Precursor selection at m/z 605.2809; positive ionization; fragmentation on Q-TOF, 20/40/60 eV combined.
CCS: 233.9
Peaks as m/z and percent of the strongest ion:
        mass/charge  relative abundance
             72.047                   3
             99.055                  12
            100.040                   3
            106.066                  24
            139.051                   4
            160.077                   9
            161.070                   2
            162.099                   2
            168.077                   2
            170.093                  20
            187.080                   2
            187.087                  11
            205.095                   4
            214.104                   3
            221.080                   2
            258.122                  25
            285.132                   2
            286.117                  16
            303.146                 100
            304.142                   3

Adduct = [2M+H]+
Formula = C15H18N4O3
Smiles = Cc1cc(NC(=O)CN(C)C(=O)C(N)c2ccccc2)no1
